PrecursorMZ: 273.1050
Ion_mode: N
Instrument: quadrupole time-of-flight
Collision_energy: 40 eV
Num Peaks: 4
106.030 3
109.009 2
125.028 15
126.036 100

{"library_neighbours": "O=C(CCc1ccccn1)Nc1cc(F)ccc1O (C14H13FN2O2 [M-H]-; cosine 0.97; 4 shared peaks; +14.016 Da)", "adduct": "[M-H]-", "candidate_formulas": "C10H18F4N2S (-1.5 ppm), C15H15FN2O2 (+1.9 ppm), C9H17F3N2O4 (-6.4 ppm), C10H21F2O4P (-8.3 ppm), C10H18N4O3S (+8.4 ppm); 25 CHNOPSFCl formulas within 10 ppm", "formula": "C15H15FN2O2", "smiles": "O=C(CCCc1ccccn1)Nc1cc(F)ccc1O"}
